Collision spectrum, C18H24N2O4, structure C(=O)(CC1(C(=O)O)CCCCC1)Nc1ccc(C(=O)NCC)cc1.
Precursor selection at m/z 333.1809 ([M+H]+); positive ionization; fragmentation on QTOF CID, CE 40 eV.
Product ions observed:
Major (above 30% of base peak): 120.0447 [C7H6NO+]; 191.0822 [C10H11N2O2+]
Moderate (5-30%): 81.0696 [C6H9+]; 92.0502 [C6H6N+]; 94.0655 [C6H8N+]; 95.0854 [C7H11+]; 97.1016 [C7H13+]; 123.0804 [C8H11O+]; 135.0917 [C8H11N2+]; 146.0240 [C8H4NO2+]; 162.0545 [C9H8NO2+]; 163.0867 [C9H11N2O+]; 165.1032 [C9H13N2O+]; 207.1134 [C11H15N2O2+]; 216.1401 [C14H18NO+]; 242.1181 [C15H16NO2+]; 245.1659 [C15H21N2O+]; 270.1116 [C16H16NO3+]; 287.1767 [C17H23N2O2+]
Minor (below 5%): 79.0535 [C6H7+]
Ion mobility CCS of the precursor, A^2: 188.4
